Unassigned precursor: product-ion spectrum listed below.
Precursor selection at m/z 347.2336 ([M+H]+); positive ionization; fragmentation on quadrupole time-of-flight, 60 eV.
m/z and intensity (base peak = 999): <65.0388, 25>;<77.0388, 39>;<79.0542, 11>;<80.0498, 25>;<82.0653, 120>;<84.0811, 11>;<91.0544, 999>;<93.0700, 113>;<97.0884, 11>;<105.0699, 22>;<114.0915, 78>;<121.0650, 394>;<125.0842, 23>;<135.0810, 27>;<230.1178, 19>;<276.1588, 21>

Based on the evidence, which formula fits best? C20H30N2O3
Which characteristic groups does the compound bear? amide; methoxy; tertiary amine; benzene ring; pyrrolidine
Elucidated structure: C1CCCN1CC1CC(OC)CN1C(=O)CCc1ccccc1OC
